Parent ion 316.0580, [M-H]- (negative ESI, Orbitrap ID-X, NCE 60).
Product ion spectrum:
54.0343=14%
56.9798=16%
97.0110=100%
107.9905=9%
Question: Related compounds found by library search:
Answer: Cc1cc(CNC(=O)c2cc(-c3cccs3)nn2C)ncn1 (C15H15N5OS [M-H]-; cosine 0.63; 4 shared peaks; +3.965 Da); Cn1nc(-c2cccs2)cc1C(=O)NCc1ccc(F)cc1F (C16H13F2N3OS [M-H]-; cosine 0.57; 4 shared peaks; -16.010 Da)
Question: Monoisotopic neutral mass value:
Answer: 317.0657
Question: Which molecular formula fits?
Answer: C15H15N3OS2
Question: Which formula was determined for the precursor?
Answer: C15H14N3OS2-
Question: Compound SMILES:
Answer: Cc1csc(C(=O)NCc2cc(-c3cccs3)nn2C)c1
